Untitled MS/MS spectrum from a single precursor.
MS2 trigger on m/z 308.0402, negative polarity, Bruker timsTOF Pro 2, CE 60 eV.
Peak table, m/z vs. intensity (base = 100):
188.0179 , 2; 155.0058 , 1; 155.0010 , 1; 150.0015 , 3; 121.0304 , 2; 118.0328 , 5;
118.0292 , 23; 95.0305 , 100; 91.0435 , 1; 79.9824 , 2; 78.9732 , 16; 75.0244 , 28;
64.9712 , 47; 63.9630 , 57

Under [M-H]-, neutral M equals 308.0402 + 1.0073 = 309.0475 Da.
Entry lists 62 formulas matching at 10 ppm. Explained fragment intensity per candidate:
C14H12FNO4S +1.2 ppm, 100%
C11H13F2NO5S -2.5 ppm, 99%
C9H13ClFN5O2S +4.0 ppm, 100%
C8H13FN5O3PS +4.5 ppm, 100%
C9H12F5NO3S +5.4 ppm, 81%
Parsimony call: C14H12FNO4S (+1.2 ppm, RDBE 9) beats C9H13ClFN5O2S, which covers the fragments equally but needs more heteroatom kinds.
Fragments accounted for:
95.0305 C6H4F-, loss of C8H7NO4S
78.9732 HNO2S-, loss of C14H10FO2
75.0244 C6H3-, loss of C8H8FNO4S
64.9712 HO2S-, loss of C14H10FNO2
63.9630 O2S-, loss of C14H11FNO2
Product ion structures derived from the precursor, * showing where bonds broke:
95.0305 *c1ccccc1F
78.9732 *NS(*)(=O)=O
Answer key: 3-{[(2-fluorophenyl)methyl]sulfamoyl}benzoic acid (C14H12FNO4S); SMILES C(NS(=O)(=O)c1cccc(C(=O)O)c1)c1ccccc1F
